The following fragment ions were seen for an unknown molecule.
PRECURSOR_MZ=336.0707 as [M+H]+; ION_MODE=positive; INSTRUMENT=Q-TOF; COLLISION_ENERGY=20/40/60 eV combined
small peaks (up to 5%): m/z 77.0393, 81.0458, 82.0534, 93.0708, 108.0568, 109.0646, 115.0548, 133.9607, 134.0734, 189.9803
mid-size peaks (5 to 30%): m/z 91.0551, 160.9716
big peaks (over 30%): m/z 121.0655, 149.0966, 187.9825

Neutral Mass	335.0633
Precursor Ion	C15H19BrN3O+
Fragments	187.9825 C5H7BrN3+, 149.0966 C10H13O+, 121.0655 C8H9O+, 91.0551 C7H7+
Diagnostic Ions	91.0551 = benzyl/tropylium
Formula	C15H18BrN3O
Rdbe	8
Groups	methoxy; aniline nitrogen; benzene ring; pyrimidine; aryl bromide
Smiles	CCC(c1ccccc1OC)N(C)c1ncncc1Br
